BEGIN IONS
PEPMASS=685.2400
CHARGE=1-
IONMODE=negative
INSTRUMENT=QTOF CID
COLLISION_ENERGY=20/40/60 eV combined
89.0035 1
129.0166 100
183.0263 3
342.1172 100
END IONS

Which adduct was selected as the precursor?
[2M-H]-
Top-ranked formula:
C16H19F2NO5
Formula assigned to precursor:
C32H37F4N2O10-
Suggested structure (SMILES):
CC(Oc1ccc(F)c(F)c1)C(=O)N(CC(=O)O)C1CCOCC1
